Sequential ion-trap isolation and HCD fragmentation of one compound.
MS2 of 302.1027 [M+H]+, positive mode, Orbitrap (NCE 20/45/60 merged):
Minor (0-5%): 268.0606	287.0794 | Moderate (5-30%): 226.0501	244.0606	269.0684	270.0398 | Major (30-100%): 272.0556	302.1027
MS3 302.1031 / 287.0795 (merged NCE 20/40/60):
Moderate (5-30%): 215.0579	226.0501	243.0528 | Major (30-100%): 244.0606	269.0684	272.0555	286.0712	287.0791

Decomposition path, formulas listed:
C16H16NO5+, minus CH3 gives C15H13NO5+
Elemental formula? C16H15NO5
Annotated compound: 1,5-dihydroxy-2,3-dimethoxy-10-methyl-9-acridone
Connectivity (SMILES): COc1cc2c(c(O)c1OC)c(=O)c1cccc(O)c1n2C
Which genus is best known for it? Glycosmis
